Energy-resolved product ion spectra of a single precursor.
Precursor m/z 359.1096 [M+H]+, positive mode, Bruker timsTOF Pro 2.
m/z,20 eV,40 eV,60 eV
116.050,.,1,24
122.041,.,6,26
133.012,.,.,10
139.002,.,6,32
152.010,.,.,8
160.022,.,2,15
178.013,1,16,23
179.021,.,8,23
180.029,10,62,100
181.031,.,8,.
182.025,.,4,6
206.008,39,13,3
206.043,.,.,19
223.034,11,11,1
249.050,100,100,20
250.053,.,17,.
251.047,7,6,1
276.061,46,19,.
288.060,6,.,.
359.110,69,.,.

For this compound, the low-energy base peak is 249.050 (C12H10FN2OS+) and the high-energy base peak is 180.029 (C9H7FNS+).
Which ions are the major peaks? 249.050 C12H10FN2OS+, 223.034 C10H8FN2OS+, 206.008 C10H5FNOS+, 180.029 C9H7FNS+, 179.021 C9H6FNS+, 178.013 C9H5FNS+. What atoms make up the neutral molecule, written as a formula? C16H15FN6OS. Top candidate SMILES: CC(NC(=O)c1cnc(-c2ccccc2F)s1)c1nnnn1C1CC1.
